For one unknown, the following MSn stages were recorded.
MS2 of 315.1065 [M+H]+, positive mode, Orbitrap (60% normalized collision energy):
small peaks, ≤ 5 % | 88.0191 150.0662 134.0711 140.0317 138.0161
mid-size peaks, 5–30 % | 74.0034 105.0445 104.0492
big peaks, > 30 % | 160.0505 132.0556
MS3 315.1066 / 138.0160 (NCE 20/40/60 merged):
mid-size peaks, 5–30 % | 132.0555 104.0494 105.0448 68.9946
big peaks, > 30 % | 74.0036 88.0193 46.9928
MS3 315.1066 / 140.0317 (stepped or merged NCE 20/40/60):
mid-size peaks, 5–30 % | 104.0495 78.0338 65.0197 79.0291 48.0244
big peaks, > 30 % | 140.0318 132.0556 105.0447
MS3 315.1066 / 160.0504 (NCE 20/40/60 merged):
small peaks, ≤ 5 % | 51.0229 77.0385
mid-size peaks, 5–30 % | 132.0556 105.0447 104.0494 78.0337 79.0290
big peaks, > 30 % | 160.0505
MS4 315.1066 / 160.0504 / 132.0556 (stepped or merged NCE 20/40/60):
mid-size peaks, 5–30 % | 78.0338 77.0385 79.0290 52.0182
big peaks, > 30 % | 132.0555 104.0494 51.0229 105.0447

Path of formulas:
C13H14F3N4O2+, minus C9H11N3O gives C4H3F3NO+
C13H14F3N4O2+, minus C9H9N3O gives C4H5F3NO+
C13H14F3N4O2+, minus C5H8F3NO gives C8H6N3O+, minus CO gives C7H6N3+
formula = C13H13F3N4O2
smiles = Nc1ccn2ncc(C(=O)N3CCOC(C(F)(F)F)C3)c2c1
